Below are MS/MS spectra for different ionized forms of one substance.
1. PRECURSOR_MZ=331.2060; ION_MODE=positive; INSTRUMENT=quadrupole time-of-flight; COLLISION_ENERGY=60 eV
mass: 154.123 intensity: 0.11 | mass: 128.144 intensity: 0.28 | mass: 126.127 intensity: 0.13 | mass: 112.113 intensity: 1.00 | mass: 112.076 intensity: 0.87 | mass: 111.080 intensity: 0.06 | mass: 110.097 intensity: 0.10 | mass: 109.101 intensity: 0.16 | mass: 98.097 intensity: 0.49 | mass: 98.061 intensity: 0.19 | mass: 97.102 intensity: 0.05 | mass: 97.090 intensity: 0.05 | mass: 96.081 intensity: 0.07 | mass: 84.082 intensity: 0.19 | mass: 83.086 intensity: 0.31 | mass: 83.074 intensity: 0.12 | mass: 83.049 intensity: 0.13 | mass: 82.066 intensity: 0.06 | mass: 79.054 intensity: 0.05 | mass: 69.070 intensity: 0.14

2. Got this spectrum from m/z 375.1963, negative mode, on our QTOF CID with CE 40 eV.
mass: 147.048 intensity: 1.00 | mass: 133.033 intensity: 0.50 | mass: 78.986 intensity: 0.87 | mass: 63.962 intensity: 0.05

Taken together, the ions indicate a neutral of 330.1987 from 331.2060 as [M+H]+; 330.1981 from 375.1963 as [M+HCOO]-.
{"formula": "C16H30N2O3S", "fragments": "from the [M+H]+ precursor, 128.144 C8H18N+; 112.113 C7H14N+; 112.076 C6H10NO+; 98.097 C6H12N+; 83.086 C6H11+", "smiles": "CC(C)C1CCN(C(=O)NCCS(=O)(=O)CC2CCC2)CC1"}
